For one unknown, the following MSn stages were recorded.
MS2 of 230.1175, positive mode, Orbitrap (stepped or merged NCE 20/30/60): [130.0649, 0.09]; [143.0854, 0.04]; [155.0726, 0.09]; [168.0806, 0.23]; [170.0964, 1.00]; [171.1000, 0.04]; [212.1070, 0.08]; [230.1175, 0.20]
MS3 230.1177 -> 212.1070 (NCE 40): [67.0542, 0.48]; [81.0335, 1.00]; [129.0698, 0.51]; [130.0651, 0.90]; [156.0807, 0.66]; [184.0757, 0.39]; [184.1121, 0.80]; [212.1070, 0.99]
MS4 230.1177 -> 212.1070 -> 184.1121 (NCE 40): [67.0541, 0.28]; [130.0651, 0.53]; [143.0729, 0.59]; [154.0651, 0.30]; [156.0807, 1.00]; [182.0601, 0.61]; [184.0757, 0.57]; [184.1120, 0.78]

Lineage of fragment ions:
C14H16NO2+ -(H2O)-> C14H14NO+ -(CO)-> C13H14N+
- Which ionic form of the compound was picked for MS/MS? [M+H]+
- Formula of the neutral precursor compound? C14H15NO2
- Give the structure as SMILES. O=C(O)CC1CCCc2c1[nH]c1ccccc21
